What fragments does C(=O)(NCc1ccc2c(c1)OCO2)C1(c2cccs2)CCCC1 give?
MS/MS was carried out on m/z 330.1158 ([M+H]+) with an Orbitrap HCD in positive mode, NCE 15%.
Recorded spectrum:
135.0439: 100
151.0574: 78
208.0791: 69
330.1157: 34
